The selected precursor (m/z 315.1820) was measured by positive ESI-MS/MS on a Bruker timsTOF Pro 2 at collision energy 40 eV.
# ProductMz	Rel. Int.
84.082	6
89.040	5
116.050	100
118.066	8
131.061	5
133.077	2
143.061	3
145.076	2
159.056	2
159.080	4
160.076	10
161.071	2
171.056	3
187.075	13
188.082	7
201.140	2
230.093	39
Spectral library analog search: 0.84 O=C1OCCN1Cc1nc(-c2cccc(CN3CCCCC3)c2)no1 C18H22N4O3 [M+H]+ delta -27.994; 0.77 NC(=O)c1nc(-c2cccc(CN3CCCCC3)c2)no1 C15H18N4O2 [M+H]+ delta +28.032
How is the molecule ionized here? [M+H]+
Formula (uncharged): C17H22N4O2
Main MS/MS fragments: 230.093 C12H12N3O2+; 188.082 C10H10N3O+; 143.061 C9H7N2+; 131.061 C8H7N2+; 118.066 C8H8N+; 116.050 C8H6N+; 89.040 C7H5+; 84.082 C5H10N+
Any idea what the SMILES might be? CC(=O)NCc1nc(-c2cccc(CN3CCCCC3)c2)no1
Proper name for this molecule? N-[(3-{3-[(piperidin-1-yl)methyl]phenyl}-1,2,4-oxadiazol-5-yl)methyl]acetamide
